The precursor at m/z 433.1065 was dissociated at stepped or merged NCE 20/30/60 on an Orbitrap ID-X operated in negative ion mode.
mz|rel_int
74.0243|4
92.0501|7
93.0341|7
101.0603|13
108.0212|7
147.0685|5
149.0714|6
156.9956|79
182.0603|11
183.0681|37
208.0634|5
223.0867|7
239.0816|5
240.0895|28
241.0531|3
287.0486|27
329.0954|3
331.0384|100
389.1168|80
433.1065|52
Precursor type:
[M-H]-
What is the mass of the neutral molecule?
434.1148
Molecular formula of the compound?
C20H22N2O7S
Which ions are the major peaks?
389.1168 C19H21N2O5S-, 331.0384 C15H11N2O5S-, 156.9956 C6H5O3S-
What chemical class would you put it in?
Benzenoids > Benzene and substituted derivatives > Benzoic acids and derivatives
Connectivity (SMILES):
CC(C)(C)C(=O)Oc1ccc(S(=O)(=O)Nc2ccccc2C(=O)NCC(=O)O)cc1
Compound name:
Sivelestat
